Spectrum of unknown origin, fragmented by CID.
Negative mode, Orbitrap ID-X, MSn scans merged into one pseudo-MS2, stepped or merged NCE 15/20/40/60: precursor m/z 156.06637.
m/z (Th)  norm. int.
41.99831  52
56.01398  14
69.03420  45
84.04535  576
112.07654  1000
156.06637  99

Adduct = [M-H]-
Formula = C7H11NO3
Smiles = CNC(=O)C1(C(=O)O)CCC1
Name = 1-(methylcarbamoyl)cyclobutane-1-carboxylic acid
